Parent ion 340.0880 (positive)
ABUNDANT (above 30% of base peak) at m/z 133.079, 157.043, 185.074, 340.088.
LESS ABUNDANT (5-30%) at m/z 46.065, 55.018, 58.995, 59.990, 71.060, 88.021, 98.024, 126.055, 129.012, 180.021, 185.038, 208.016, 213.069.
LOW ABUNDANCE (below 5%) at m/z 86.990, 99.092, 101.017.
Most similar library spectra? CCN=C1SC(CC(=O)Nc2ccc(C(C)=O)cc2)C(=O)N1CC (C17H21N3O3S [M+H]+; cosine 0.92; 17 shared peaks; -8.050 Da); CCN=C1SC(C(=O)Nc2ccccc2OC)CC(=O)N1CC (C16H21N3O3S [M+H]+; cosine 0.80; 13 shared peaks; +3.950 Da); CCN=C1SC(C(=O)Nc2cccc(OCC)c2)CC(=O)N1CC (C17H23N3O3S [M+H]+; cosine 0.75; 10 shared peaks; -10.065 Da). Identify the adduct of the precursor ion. [M+H]+. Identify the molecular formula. C15H18ClN3O2S. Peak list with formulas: 213.069 C9H13N2O2S+, 185.074 C8H13N2OS+, 185.038 C7H9N2O2S+, 157.043 C6H9N2OS+, 133.079 C5H13N2S+. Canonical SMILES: CCN=C1SC(C(=O)Nc2ccc(Cl)cc2)CC(=O)N1CC. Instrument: Orbitrap ID-X, MSn scans merged into one pseudo-MS2. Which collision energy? stepped or merged NCE 20/30/40/60.
